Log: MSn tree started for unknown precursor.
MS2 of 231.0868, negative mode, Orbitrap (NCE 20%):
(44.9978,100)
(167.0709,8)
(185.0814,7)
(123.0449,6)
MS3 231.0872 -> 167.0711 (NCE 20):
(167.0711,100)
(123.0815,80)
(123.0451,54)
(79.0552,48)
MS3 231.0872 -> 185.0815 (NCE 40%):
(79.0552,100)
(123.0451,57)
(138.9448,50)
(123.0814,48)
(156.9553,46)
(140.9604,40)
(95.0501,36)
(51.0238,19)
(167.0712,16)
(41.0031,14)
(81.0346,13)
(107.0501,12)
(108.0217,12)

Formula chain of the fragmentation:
C10H15O6- -(CH4O3)-> C9H11O3-
C10H15O6- -(CH2O2)-> C9H13O4-
adduct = [M+HCOO]-
formula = C9H14O4
class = Organoheterocyclic compounds > Dihydrofurans > Furanones
smiles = OC(C)C1C=C(CC(C)O)C(=O)O1
